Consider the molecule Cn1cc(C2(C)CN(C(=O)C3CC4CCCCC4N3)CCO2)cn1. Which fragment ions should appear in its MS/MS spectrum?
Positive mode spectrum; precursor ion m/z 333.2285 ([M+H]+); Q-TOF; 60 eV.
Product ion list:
77.0390,0.05 [C6H5+] 79.0550,0.23 [C6H7+] 81.0704,0.59 [C6H9+] 82.0677,0.11 91.0544,0.04 [C7H7+] 95.0860,0.03 [C7H11+] 107.0863,0.10 [C8H11+] 124.1129,1.00 [C8H14N+]
